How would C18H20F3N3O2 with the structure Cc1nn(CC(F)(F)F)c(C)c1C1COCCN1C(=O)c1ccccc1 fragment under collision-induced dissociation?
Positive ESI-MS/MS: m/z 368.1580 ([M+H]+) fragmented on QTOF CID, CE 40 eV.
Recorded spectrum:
|m/z (Th)|int|ion|
|---:|---:|---:|
|77.039|129||
|105.034|1000||
|148.076|175|C9H10NO+|
|179.080|21|C7H10F3N2+|
|221.090|157|C9H12F3N2O+|
Collision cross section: 183.2
